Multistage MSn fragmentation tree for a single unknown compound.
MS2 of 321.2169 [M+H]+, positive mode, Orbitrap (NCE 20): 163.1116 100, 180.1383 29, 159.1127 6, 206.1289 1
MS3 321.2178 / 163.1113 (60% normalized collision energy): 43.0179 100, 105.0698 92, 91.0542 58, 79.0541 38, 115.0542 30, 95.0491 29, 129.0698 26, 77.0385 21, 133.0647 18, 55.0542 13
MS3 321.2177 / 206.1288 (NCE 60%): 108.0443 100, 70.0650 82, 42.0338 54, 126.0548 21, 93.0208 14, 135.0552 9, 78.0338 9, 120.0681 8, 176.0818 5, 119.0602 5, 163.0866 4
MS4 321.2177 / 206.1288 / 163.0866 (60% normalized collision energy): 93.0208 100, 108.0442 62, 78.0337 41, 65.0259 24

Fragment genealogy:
C18H29N2O3+, minus C7H14N2O2 gives C11H15O+
- What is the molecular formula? C18H28N2O3
- Structure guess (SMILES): Cc1cc2c(o1)CC(C)(C)CC2NC(=O)NC1CCC(O)CC1
